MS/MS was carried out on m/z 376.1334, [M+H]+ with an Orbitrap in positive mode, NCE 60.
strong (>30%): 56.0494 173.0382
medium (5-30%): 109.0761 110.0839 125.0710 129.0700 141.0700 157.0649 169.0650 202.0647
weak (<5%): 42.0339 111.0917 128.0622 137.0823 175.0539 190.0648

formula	C18H21N3O4S
smiles	Cc1nn(C)c(C)c1S(=O)(=O)N1CCC2(CC1)OC(=O)c1ccccc12
